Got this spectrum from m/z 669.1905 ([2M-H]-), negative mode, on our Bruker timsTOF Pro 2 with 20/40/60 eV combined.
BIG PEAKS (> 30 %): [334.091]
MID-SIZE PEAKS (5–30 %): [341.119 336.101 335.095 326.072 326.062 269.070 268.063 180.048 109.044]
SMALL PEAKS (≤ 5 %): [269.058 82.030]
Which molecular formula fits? C17H18FNO3S. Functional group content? carboxylic acid; alcohol; tertiary amine; benzene ring; pyrrolidine; thiophene; aryl fluoride. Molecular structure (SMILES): O=C(O)c1sccc1CN1CCC(O)(Cc2ccc(F)cc2)C1.
